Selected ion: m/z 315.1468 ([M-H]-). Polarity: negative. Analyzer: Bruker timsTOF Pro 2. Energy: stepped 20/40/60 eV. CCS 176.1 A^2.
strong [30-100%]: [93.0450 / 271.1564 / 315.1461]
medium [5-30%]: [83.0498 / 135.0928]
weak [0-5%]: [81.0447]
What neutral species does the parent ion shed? CO2 (carbon dioxide) to 271.1564
Neutral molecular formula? C16H20N4O3
Structure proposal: Cn1nccc1C1OCCCC1CNc1ncccc1C(=O)O
Compound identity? 2-({[(2R,3S)-2-(1-methyl-1H-pyrazol-5-yl)oxan-3-yl]methyl}amino)pyridine-3-carboxylic acid
